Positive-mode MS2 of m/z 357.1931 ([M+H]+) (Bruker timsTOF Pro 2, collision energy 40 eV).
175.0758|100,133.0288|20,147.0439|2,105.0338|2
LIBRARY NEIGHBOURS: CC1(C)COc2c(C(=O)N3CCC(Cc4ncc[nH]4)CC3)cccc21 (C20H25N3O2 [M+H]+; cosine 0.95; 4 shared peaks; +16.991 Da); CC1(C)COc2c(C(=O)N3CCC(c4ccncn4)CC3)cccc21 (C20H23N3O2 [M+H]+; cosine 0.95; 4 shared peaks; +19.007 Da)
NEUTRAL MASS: 356.1848
CANDIDATE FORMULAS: C19H24N4O3 (+2.8 ppm), C17H26F2N4S (+3.4 ppm), C10H29N8O2PS (-3.8 ppm); 49 CHNOPSFCl formulas within 10 ppm
FORMULA: C19H24N4O3
SMILES: COC1CN(C(=O)c2cccc3c2OCC3(C)C)CC1c1cn(C)nn1
